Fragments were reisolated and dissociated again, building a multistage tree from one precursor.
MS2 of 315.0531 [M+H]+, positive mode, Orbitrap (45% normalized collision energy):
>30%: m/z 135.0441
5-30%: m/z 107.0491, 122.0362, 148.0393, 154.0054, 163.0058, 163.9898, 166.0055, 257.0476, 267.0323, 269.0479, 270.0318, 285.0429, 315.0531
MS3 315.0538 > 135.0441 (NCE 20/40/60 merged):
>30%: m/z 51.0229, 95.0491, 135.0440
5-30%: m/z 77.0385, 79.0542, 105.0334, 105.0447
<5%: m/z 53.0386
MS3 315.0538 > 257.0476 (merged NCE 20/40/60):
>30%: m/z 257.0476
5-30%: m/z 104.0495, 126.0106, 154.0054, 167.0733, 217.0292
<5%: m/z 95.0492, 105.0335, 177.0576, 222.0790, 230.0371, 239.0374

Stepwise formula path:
C16H12ClN2O3+ -(C8H5ClN2O)-> C8H7O2+
C16H12ClN2O3+ -(C2H2O2)-> C14H10ClN2O+
1. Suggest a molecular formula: C16H11ClN2O3
2. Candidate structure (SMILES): O=c1[nH]c(Cc2cccc3c2OCO3)nc2cc(Cl)ccc12
